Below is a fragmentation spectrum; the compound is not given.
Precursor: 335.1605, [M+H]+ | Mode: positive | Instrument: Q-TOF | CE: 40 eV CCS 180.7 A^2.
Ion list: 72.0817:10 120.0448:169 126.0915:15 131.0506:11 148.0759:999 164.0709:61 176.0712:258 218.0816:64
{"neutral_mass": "334.1529", "precursor_ion": "C17H23N2O5+", "fragments": "218.0816 C12H12NO3+; 176.0712 C10H10NO2+; 164.0709 C9H10NO2+; 148.0759 C9H10NO+; 120.0448 C7H6NO+", "formula": "C17H22N2O5", "rdbe": "8", "smiles": "CC1Oc2ccccc2N(CCC(=O)NC(C(=O)O)C(C)C)C1=O", "name": "3-methyl-2-[3-(2-methyl-3-oxo-3,4-dihydro-2H-1,4-benzoxazin-4-yl)propanamido]butanoic acid"}
